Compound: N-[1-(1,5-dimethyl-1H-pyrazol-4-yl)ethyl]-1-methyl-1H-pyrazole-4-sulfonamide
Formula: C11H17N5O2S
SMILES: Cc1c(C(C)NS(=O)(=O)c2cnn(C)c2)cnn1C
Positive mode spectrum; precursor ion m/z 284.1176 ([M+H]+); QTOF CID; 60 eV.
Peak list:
79.980(17.1)
80.050(31.1)
81.045(21.4)
82.065(19.2)
83.061(37.9)
93.045(19.1)
95.061(10.6)
97.077(25.1)
107.061(17.8)
108.069(16.6)
123.093(100.0)
124.088(27.9)
